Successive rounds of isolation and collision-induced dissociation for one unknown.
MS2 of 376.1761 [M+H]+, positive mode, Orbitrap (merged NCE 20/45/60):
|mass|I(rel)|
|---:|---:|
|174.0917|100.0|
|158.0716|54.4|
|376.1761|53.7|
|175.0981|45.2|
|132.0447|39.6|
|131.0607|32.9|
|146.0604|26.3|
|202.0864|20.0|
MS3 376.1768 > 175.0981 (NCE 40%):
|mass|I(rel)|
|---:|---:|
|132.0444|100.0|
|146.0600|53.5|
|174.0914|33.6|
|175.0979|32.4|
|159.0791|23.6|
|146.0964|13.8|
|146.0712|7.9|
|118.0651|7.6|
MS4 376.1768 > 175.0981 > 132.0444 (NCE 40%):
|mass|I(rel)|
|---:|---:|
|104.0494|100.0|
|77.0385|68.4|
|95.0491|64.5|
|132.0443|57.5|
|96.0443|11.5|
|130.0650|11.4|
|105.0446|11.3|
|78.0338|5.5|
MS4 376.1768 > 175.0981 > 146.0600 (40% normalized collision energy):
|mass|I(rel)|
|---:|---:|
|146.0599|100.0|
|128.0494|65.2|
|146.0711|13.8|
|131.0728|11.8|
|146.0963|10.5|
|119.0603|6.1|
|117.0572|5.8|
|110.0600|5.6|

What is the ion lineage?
C21H22N5O2+ -(C12H11NO2)-> C9H11N4+
{"formula": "C21H21N5O2", "smiles": "c1(CNC(=O)CCC2Cc3ccccc3NC2=O)ccc(-n2ccnc2)nc1"}
